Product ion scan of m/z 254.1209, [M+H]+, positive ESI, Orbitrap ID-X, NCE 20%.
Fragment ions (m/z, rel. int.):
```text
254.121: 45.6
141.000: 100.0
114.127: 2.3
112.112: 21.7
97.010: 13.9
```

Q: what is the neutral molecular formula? C13H19NO2S. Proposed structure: CC1CCCC(C)N1Cc1ccc(C(=O)O)s1.
